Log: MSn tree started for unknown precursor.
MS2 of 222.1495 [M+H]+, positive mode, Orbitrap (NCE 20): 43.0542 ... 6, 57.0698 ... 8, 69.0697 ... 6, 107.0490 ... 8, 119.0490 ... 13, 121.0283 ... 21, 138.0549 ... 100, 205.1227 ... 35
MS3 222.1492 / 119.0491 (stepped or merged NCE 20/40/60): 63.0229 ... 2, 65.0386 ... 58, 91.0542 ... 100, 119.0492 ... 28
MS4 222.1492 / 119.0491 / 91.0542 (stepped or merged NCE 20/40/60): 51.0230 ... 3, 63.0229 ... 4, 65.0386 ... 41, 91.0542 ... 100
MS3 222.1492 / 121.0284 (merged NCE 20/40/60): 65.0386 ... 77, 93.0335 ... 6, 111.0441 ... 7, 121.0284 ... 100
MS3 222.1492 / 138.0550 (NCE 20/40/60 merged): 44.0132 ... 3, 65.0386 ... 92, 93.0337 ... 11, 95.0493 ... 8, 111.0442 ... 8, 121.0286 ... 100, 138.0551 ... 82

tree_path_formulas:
C13H20NO2+, minus C5H13NO gives C8H7O+, minus CO gives C7H7+
C13H20NO2+, minus C6H15N gives C7H5O2+
C13H20NO2+, minus C6H12 gives C7H8NO2+
Which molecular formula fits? C13H19NO2
Compound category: Phenol ethers
Can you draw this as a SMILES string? NC(=O)c1ccccc1OCCCCCC
Identity: exalamide
